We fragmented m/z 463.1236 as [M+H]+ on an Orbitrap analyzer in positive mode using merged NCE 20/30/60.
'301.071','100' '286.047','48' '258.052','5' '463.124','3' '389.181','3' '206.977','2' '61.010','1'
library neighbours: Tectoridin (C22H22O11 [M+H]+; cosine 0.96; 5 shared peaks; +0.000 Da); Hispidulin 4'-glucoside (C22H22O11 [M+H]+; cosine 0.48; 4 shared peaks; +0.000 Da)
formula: C22H22O11
fragments: 301.071 C16H13O6+, 286.047 C15H10O6+, 258.052 C14H10O5+
neutral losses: C6H10O5 (an anhydrohexose) to 301.071
class: Phenylpropanoids and polyketides / Flavonoids
np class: Shikimates and Phenylpropanoids; Flavonoids
smiles: c1(=O)cc(-c2ccc(OC)c(O)c2)oc2cc(OC3OC(CO)C(O)C(O)C3O)cc(O)c12
reported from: Ferulopsis hystrix, Galium verum, Galium mollugo and 1 more
